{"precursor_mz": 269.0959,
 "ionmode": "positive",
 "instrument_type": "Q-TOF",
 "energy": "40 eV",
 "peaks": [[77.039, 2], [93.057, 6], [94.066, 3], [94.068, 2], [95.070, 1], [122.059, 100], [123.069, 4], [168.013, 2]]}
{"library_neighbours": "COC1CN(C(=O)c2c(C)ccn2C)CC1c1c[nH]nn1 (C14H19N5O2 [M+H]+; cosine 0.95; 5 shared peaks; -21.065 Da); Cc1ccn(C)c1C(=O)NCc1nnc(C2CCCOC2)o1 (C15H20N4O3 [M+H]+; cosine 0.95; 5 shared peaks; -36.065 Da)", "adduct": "[M+H]+", "neutral_mass": "268.0882", "formula": "C12H16N2O3S", "smiles": "Cc1ccc(C(=O)NC2(C(=O)O)CCSC2)n1C"}
